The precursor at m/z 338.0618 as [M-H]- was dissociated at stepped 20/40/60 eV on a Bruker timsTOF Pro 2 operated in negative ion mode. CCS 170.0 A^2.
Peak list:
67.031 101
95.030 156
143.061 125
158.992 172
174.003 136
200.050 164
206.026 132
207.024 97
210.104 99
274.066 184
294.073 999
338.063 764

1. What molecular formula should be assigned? C14H14FN3O4S
2. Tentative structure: O=C(O)c1ccc(F)c(S(=O)(=O)N2CCC(n3cccn3)C2)c1
